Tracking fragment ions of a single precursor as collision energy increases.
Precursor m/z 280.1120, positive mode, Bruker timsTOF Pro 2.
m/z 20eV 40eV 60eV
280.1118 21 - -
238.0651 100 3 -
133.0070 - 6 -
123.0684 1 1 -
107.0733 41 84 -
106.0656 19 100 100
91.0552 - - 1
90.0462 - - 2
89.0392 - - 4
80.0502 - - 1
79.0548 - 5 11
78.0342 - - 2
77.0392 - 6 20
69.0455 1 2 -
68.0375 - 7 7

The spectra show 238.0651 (C10H12N3O2S+) as the strongest signal at low energy, with 106.0656 (C7H8N+) taking its place at high energy.
Q: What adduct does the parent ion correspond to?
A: [M+H]+
Q: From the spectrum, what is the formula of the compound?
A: C13H17N3O2S
Q: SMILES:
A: Cc1ccccc1NS(=O)(=O)c1cnn(C(C)C)c1
